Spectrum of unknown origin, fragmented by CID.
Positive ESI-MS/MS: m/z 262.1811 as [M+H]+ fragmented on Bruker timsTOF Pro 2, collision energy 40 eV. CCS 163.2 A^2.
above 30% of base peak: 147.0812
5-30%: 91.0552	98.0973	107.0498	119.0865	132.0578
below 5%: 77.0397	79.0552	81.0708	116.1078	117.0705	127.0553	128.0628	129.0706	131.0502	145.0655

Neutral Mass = 261.1729
Formula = C16H23NO2
Rdbe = 6
Smiles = Oc1cccc2c1CCCC2NC1CCCCC1O
